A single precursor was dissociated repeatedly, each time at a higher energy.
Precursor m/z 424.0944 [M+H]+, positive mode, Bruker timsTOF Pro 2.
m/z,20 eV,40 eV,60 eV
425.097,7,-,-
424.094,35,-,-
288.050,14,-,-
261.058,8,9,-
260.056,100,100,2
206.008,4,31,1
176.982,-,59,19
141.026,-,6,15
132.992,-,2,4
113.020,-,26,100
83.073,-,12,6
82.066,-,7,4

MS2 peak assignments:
206.008 C7H6F2NO2S+, 176.982 C6H3F2O2S+, 113.020 C6H3F2+, 83.073 C5H9N+
Deduce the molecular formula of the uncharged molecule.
C19H16F3N3O3S
Structure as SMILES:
O=S(=O)(c1cc(F)cc(F)c1)N1CCCC(c2nc(-c3ccc(F)cc3)no2)C1
